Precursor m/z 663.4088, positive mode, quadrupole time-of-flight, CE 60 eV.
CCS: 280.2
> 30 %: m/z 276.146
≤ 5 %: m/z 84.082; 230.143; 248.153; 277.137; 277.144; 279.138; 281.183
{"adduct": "[2M+H]+", "neutral_mass": "331.2008", "precursor_ion": "C34H51N10O4+", "fragments": "276.146 C13H18N5O2+", "formula": "C17H25N5O2", "rdbe": "8", "groups": "ester, piperidine, pyrimidine", "smiles": "CCc1cc(N2CCCCC2C(=O)OC(C)(C)C)n2ncnc2n1"}
